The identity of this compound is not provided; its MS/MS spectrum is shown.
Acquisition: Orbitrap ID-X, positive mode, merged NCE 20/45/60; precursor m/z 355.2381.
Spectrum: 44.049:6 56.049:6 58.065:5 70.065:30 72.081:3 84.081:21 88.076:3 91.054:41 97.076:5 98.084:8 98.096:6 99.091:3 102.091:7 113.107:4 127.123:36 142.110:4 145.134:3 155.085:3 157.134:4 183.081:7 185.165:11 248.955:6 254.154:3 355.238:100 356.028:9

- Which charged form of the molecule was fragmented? [M+H]+
- Neutral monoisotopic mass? 354.2307
- Precursor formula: C22H31N2O2+
- What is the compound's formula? C22H30N2O2
- What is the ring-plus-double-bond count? 9
- What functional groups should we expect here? alcohol, tertiary amine, benzene ring, piperazine
- Please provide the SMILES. OCCCN1CCN(CCCOc2ccccc2-c2ccccc2)CC1
- Putative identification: 3-{4-[3-([1,1'-biphenyl]-2-yloxy)propyl]-1-piperazinyl}-1-propanol
